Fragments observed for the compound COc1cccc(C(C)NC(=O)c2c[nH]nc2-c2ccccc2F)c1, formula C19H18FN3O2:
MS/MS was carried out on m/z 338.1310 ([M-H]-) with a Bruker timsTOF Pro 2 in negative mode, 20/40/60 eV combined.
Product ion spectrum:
      m/e   rel_int
-------------------
 112.0321         4
 114.0353         4
 132.0385         3
 133.0464         4
 139.0304         3
 141.0460         9
 155.0489         3
 160.0340         4
 161.0522        54
 168.0329        12
 183.0446        25
 303.1019         6
 318.1252        15
 338.1311       100
